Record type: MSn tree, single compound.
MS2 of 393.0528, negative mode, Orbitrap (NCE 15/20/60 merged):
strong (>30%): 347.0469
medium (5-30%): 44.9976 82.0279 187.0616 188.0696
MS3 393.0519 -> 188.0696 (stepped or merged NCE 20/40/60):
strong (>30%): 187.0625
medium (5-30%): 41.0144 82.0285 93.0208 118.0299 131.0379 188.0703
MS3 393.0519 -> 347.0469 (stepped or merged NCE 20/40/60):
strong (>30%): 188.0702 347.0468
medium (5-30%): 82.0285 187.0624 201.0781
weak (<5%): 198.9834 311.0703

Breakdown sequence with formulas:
C17H15Cl2N4O3- -(C8H7Cl2O2)-> C9H8N4O-
C17H15Cl2N4O3- -(CH2O2)-> C16H13Cl2N4O-
1. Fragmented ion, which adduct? [M+HCOO]-
2. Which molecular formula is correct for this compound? C16H14Cl2N4O
3. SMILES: Clc1cccc(Cl)c1COc1cccc(CNc2ncn[nH]2)c1
